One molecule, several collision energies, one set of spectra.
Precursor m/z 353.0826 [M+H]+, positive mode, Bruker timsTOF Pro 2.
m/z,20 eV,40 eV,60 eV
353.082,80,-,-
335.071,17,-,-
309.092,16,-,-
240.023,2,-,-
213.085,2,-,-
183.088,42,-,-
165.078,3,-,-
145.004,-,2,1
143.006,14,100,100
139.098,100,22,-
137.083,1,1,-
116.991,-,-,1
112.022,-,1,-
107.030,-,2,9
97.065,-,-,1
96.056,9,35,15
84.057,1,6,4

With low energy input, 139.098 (C6H11N4+) is the prominent product ion; with high energy input, 143.006 (C7H5ClF+) is.
Assign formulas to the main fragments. 335.071 C15H13ClFN4O2+, 309.092 C14H15ClFN4O+, 183.088 C7H11N4O2+, 143.006 C7H5ClF+, 139.098 C6H11N4+. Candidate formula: C15H14ClFN4O3. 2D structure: Cc1nnc2n1CC(C(=O)O)N(C(=O)Cc1c(F)cccc1Cl)C2.
